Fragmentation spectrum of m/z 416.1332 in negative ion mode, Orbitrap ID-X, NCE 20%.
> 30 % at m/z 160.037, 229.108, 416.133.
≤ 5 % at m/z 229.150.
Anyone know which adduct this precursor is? [M-H]-
Which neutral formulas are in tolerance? C16H23F4NO7 (-1.4 ppm), C20H18F3N5O2 (-1.9 ppm), C11H25F5N5O2PS (+4.3 ppm); 79 CHNOPSFCl formulas within 5 ppm
Which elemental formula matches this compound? C20H18F3N5O2
2D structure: O=C(Nc1ccc(C(F)(F)F)cc1)N1CCN(c2ccc(-c3ccco3)nn2)CC1
